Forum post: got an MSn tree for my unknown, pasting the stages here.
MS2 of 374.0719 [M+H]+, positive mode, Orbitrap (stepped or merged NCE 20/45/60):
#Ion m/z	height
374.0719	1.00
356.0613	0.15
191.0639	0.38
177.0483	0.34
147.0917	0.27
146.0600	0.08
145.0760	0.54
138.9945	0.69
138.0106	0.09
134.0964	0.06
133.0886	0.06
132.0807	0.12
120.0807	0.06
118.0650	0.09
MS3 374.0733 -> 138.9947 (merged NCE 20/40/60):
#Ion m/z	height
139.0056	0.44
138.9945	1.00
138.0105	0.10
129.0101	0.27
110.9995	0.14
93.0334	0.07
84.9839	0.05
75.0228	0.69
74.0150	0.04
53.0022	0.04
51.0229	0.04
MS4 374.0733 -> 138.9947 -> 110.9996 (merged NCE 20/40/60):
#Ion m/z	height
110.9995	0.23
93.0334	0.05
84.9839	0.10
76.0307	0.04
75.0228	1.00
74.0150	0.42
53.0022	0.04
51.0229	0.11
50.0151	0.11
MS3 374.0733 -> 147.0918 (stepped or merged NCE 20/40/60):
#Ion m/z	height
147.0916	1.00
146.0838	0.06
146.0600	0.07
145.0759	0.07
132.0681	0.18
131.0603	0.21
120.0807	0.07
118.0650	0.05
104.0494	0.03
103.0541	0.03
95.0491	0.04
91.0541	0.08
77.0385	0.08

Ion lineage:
C18H17ClN3O2S+ -(C11H13N3OS)-> C7H4ClO+ -(CO)-> C6H4Cl+
C18H17ClN3O2S+ -(C9H6ClNO2S)-> C9H11N2+
Formula	C18H16ClN3O2S
Smiles	Cc1ccc(C)c(N2C(=O)CSC2=NNC(=O)c2ccccc2Cl)c1
